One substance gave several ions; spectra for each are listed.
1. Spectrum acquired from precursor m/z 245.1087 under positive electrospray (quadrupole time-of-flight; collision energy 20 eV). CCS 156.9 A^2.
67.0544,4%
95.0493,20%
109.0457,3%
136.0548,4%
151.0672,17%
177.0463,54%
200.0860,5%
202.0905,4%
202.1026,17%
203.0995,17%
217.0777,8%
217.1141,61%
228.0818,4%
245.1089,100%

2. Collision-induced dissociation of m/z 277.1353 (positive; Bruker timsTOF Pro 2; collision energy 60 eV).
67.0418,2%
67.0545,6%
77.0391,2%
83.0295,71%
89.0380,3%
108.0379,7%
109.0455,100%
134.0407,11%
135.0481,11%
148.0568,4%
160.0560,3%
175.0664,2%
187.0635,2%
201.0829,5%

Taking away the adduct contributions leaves 276.1276 from 245.1087 as [M+H-CH3OH]+; 276.1280 from 277.1353 as [M+H]+.
Give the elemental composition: C15H17FN2O2. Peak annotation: from the [M+H]+ precursor, 201.0829 C12H10FN2+; 109.0455 C7H6F+; 108.0379 C7H5F+; 89.0380 C7H5+; 67.0545 C5H7+. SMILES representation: COCC1(Cc2nc(-c3cc(C)cc(F)c3)no2)CC1.
